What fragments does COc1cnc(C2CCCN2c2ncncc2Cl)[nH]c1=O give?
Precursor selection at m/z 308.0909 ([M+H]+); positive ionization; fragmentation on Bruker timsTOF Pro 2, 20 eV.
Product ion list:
308.0915 <100> "C13H15ClN5O2+"
272.1146 <80> "C13H14N5O2+"
179.0823 <30> "C9H11N2O2+"
182.0488 <8> "C8H9ClN3+"
257.0916 <4> "C12H11N5O2+"
130.0175 <3> "C4H5ClN3+"
